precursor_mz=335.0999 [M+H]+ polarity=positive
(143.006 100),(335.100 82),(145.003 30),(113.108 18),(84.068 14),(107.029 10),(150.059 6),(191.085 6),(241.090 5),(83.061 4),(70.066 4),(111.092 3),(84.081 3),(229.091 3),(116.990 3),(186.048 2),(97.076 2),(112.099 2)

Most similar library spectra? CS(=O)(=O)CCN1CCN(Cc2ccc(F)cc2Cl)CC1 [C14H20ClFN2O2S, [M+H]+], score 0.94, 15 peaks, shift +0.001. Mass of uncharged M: 334.0918. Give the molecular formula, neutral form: C14H20ClFN2O2S. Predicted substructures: sulfone; tertiary amine; benzene ring; piperazine; aryl fluoride; aryl chloride. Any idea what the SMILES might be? O=S(C)(=O)CCN1CCN(Cc2ccc(Cl)c(F)c2)CC1. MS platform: Bruker timsTOF Pro 2. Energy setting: stepped 20/40/60 eV. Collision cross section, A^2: 170.9.
